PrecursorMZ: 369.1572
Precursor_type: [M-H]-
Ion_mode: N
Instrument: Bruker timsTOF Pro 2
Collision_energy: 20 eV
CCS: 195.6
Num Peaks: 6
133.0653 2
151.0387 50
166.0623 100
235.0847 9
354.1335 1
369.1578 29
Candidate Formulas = C19H28ClFN2S (-0.3 ppm), C19H22N4O4 (+1.0 ppm), C22H21F3N2 (-3.3 ppm); 78 CHNOPSFCl formulas within 10 ppm
Formula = C19H22N4O4
Precursor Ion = C19H21N4O4-
Fragments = 235.0847 C10H11N4O3-, 166.0623 C7H8N3O2-
Rdbe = 11
Smiles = COc1ncc(NC(=O)N2CCOCC2Cc2ccccc2)cc1C(N)=O
